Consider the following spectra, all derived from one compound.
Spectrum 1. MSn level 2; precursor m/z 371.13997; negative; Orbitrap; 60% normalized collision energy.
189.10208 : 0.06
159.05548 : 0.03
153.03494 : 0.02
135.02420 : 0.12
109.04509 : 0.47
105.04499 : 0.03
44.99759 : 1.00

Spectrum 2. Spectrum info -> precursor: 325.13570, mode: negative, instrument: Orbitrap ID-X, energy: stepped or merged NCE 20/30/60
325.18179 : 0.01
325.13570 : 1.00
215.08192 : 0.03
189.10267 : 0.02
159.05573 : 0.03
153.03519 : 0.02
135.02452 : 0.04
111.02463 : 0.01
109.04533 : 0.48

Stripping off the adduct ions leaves 326.1418 from 371.13997 as [M+HCOO]-; 326.1430 from 325.13570 as [M-H]-.
1. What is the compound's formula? C19H19FN2O2
2. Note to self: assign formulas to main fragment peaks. from the [M+HCOO]- precursor, 189.10208 C11H13N2O-; 159.05548 C9H7N2O-; 109.04509 C7H6F-
3. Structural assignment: O=C(Cc1ccc(F)cc1)Nc1ccc(N2CCCCC2=O)cc1
